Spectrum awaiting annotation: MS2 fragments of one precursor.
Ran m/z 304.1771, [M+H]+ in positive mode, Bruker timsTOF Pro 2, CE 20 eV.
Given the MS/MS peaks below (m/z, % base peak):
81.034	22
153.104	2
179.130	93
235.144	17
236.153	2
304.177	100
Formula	C15H21N5O2
Smiles	O=C(CN1CCCC(Cn2cncn2)C1)NCc1ccco1
